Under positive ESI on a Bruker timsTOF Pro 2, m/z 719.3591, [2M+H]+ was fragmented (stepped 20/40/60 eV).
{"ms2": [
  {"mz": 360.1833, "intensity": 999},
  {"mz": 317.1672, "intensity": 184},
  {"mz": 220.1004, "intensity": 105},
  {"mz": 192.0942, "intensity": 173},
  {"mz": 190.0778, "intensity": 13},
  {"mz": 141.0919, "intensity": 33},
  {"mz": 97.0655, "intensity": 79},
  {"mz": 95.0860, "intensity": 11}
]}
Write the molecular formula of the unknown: C18H22FN5O2. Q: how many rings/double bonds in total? 10. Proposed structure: O=C(CCC1CCCOC1)Nc1cc(-n2nnnc2C2CC2)ccc1F.
